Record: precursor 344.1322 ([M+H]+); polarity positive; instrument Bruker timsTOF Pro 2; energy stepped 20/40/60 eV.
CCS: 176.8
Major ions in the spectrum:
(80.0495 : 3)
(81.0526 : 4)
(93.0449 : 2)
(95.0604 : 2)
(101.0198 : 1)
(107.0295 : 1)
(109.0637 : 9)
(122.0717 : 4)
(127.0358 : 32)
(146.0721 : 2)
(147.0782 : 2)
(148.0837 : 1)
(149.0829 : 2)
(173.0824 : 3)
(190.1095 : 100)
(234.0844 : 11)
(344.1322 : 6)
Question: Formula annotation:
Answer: C17H15F2N5O
Question: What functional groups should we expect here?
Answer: amide, benzene ring, pyrazole, aryl fluoride
Question: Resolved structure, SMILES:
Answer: Cc1ccc(-n2nc(C)cc2NC(=O)Cc2cc(F)ccc2F)nn1
Question: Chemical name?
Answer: 2-(2,5-difluorophenyl)-N-[3-methyl-1-(6-methylpyridazin-3-yl)-1H-pyrazol-5-yl]acetamide
